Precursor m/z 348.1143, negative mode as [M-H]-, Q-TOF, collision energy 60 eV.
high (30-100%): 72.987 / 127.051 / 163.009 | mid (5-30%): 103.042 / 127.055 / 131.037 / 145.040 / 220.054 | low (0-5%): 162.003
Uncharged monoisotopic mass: 349.1209. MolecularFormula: C15H19N5O3S. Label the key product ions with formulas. 220.054 C10H10N3OS-; 127.051 C5H7N2O2-. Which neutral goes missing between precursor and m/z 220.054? C5H8N2O2. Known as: N-ethyl-2-[({5-[(3-methoxyphenyl)methyl]-1,3,4-thiadiazol-2-yl}carbamoyl)amino]acetamide. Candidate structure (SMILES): CCNC(=O)CNC(=O)Nc1nnc(Cc2cccc(OC)c2)s1.
